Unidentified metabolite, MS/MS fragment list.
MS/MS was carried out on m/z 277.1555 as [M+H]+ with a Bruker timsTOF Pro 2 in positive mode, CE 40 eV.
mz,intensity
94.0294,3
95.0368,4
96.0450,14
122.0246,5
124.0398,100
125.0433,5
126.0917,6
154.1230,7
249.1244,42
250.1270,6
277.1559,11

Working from [M+H]+: M = 277.1555 - 1.0073 = 276.1482 Da.
14 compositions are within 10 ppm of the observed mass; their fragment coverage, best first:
C15H20N2O3 +3.0 ppm, 94%
C10H21ClN6O +6.1 ppm, 93%
C9H21N6O2P +6.7 ppm, 92%
Formula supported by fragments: C15H20N2O3, +3.0 ppm, RDBE 7.
Observed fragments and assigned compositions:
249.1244 C13H17N2O3+, loss of ethylene (C2H4)
154.1230 C9H16NO+, loss of C6H5NO2
126.0917 C7H12NO+, loss of C8H9NO2
124.0398 C6H6NO2+, loss of C9H15NO
122.0246 C6H4NO2+, loss of C9H17NO
96.0450 C5H6NO+, loss of C10H15NO2
95.0368 C5H5NO+, loss of C10H16NO2
94.0294 C5H4NO+, loss of C10H17NO2
Which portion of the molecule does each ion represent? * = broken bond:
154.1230 *N1CCOCC(C2CCC2)C1
124.0398 *C(=O)c1cncc(O)c1
122.0246 *C(=O)c1cncc(O)c1
96.0450 *c1cncc(O)c1
The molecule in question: 5-(6-cyclobutyl-1,4-oxazepane-4-carbonyl)pyridin-3-ol (C15H20N2O3), SMILES O=C(c1cncc(O)c1)N1CCOCC(C2CCC2)C1.
